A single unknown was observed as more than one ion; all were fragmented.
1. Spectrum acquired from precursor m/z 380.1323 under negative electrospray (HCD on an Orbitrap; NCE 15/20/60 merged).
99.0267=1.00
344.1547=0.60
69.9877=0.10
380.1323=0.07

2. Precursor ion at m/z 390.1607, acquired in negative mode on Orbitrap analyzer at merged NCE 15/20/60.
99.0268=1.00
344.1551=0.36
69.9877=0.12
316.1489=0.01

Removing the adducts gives 345.1629 from 380.1323 as [M+Cl]-; 345.1625 from 390.1607 as [M+HCOO]-.
Question: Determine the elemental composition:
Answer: C17H23N5OS
Question: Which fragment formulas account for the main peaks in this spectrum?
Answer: from the [M+Cl]- precursor, 344.1547 C17H22N5OS-
Question: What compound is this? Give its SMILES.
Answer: n1nc(CCC)c(C(=O)NCC2CCN(c3ccncc3)CC2)s1
